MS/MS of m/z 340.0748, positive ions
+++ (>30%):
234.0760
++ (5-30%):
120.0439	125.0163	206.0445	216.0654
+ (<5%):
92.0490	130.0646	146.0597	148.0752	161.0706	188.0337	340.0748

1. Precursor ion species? [M+H]+
2. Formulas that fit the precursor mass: C17H13N3O3S (-0.7 ppm), C11H18ClF4NO2S (-2.3 ppm), C11H14N7O2PS (+2.3 ppm); 45 CHNOPSFCl formulas within 5 ppm
3. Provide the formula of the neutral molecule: C17H13N3O3S
4. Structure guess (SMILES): c12ccccc1n(CC)c(=O)c(-c1nc(-c3cccs3)no1)c2O
5. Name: 1-ETHYL-4-HYDROXY-3-[3-(THIOPHEN-2-YL)-1,2,4-OXADIAZOL-5-YL]-1,2-DIHYDROQUINOLIN-2-ONE
6. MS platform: Orbitrap ID-X
7. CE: NCE 20/30/60 merged
